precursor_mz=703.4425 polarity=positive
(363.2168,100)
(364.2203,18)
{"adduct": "[2M+Na]+", "formula": "C20H28N4O", "instrument": "Bruker timsTOF Pro 2", "collision_energy": "stepped 20/40/60 eV", "ccs": "267.0"}
